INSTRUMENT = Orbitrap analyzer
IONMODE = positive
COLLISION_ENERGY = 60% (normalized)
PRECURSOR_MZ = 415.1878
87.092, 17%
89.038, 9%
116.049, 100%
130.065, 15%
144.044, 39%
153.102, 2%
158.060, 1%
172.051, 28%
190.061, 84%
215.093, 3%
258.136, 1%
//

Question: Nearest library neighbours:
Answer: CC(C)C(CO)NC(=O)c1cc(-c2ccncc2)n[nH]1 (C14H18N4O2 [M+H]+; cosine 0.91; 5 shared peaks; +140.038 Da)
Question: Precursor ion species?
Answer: [M+H]+
Question: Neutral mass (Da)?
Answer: 414.1804
Question: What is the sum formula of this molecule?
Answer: C23H22N6O2
Question: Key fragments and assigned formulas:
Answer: 215.093 C11H11N4O+; 190.061 C9H8N3O2+; 172.051 C9H6N3O+; 130.065 C9H8N+; 116.049 C8H6N+; 87.092 C4H11N2+
Question: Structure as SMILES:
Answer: O=C(Cc1c[nH]c2ccccc12)N1CCN(C(=O)c2cc(-c3ccncc3)n[nH]2)CC1
Question: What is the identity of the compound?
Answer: 2-(1H-INDOL-3-YL)-1-{4-[5-(PYRIDIN-4-YL)-1H-PYRAZOLE-3-CARBONYL]PIPERAZIN-1-YL}ETHAN-1-ONE
